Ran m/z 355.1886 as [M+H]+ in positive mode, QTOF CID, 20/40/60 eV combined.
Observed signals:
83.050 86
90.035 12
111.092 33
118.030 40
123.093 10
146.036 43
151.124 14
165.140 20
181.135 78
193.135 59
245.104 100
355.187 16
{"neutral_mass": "354.1804", "precursor_ion": "C18H23N6O2+", "fragments": "245.104 C12H13N4O2+; 193.135 C11H17N2O+; 181.135 C10H17N2O+; 146.036 C7H4N3O+; 83.050 C5H7O+", "formula": "C18H22N6O2", "rdbe": "11", "groups": "amide; benzene ring; pyrazole", "name": "N-{[(2S,3R)-2-(1,3,5-trimethyl-1H-pyrazol-4-yl)oxolan-3-yl]methyl}-1H-1,2,3-benzotriazole-5-carboxamide", "smiles": "Cc1nn(C)c(C)c1C1OCCC1CNC(=O)c1ccc2[nH]nnc2c1"}
